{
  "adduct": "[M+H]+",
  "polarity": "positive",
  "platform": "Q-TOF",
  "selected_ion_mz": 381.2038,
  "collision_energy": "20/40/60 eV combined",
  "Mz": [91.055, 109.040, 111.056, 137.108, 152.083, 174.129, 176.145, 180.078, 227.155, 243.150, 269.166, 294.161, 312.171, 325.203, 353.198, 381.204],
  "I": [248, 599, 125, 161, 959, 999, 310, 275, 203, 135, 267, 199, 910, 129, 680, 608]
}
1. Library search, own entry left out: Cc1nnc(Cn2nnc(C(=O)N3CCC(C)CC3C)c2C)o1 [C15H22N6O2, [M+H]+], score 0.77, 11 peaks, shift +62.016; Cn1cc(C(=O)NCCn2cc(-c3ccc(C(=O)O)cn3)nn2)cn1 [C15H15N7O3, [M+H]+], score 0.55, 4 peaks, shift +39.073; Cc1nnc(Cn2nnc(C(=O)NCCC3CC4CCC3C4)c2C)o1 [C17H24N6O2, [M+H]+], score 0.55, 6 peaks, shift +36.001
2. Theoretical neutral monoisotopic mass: 380.1961
3. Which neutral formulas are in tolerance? C12H26ClFN10O (+0.4 ppm), C20H24N6O2 (+1.2 ppm), C19H37ClOS2 (-2.4 ppm), C18H23F3N6 (+7.6 ppm), C21H29FO5 (-8.9 ppm); 64 CHNOPSFCl formulas within 10 ppm
4. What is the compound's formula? C20H24N6O2
5. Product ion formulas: 176.145 C12H18N+, 174.129 C12H16N+, 109.040 C5H5N2O+, 91.055 C7H7+
6. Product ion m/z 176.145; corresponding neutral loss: C8H7N5O2
7. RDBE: 12
8. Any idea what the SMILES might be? Cc1nnc(Cn2nnc(C(=O)N3CCC(Cc4ccccc4)CC3)c2C)o1
